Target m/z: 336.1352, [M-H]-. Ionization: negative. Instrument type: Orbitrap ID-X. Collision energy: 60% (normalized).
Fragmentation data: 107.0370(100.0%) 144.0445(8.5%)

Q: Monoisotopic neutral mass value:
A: 337.1426
Q: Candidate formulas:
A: C19H19N3O3 (-0.5 ppm), C7H19F4N9S (+1.3 ppm), C14H20ClN7O (+2.0 ppm); 24 CHNOPSFCl formulas within 5 ppm
Q: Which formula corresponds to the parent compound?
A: C19H19N3O3
Q: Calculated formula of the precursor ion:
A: C19H18N3O3-
Q: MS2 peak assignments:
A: 107.0370 C6H5NO-
Q: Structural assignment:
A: CCOc1ccc(NC(=O)NCc2ccnc(-c3ccco3)c2)cc1
